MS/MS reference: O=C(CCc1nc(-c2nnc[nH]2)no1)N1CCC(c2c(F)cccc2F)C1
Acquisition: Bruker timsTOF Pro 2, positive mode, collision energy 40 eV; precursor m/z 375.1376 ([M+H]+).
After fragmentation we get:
>30% at m/z 110.046 / 164.057 / 184.094.
5-30% at m/z 121.051 / 127.036 / 146.046 / 167.067 / 192.052.
<5% at m/z 84.044 / 97.051 / 100.040 / 111.031 / 135.030 / 238.104 / 266.100.
